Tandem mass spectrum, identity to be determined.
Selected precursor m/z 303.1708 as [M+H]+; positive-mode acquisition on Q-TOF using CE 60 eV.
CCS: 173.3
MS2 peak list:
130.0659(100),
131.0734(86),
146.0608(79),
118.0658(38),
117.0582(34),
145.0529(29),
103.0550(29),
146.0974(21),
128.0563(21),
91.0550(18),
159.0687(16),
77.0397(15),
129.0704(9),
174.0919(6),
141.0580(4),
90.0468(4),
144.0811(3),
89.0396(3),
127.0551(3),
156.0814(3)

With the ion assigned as [M+H]+, the free molecule has mass 303.1708 - 1.0073 = 302.1635.
Neutral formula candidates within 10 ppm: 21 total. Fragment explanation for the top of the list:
C17H22N2O3 +1.6 ppm, 96%
C11H23N6O2P +5.0 ppm, 57%
C15H19FN6 -6.6 ppm, 72%
C10H19FN8O2 +6.7 ppm, 63%
m/z 146.0608 fits C17H22N2O3 (as C9H8NO+) and rules out C15H19FN6.
Going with C17H22N2O3 here - most fragments fit it, +1.6 ppm off, RDBE 8.
Fragment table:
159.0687 C10H9NO+, loss of C7H14NO2
146.0974 C10H12N+, loss of C7H11NO3
146.0608 C9H8NO+, loss of C8H15NO2
145.0529 C9H7NO+, loss of C8H16NO2
131.0734 C9H9N+, loss of C8H14NO3
130.0659 C9H8N+, loss of C8H15NO3; indolylmethyl (quinolinium)
118.0658 C8H8N+, loss of C9H15NO3
117.0582 C8H7N+, loss of C9H16NO3
77.0397 C6H5+, loss of C11H18N2O3; phenyl
Substructure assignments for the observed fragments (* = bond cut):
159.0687 *c1c[nH]c2cccc(OCC)c12
131.0734 *Cc1c[nH]c2cccc(*)c12
130.0659 *Cc1c[nH]c2cccc(*)c12
118.0658 *c1cccc2[nH]cc(*)c12
We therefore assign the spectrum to CCOc1cccc2[nH]cc(CC(=O)N3CC(OCC)C3)c12, a compound of formula C17H22N2O3.
